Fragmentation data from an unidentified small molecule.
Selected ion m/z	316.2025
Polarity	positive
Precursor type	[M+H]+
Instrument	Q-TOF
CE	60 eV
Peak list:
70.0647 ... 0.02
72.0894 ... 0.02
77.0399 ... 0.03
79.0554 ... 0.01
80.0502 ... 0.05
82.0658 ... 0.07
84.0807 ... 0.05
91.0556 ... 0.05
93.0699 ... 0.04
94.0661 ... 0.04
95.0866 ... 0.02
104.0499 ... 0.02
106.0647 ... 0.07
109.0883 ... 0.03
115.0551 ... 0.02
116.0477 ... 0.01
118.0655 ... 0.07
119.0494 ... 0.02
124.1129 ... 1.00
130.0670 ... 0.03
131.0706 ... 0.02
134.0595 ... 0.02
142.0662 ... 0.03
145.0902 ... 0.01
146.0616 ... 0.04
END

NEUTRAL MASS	315.1947
PRECURSOR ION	C18H26N3O2+
FRAGMENTS	124.1129 C8H14N+; 118.0655 C8H8N+; 106.0647 C7H8N+
DIAGNOSTIC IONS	77.0399 = phenyl
FORMULA	C18H25N3O2
RDBE	8
GROUPS	amide; tertiary amine; benzene ring; pyrrolidine
SMILES	C(C(=O)Nc1cccc(C(=O)NC)c1C)(C1CC1)N1CCCC1
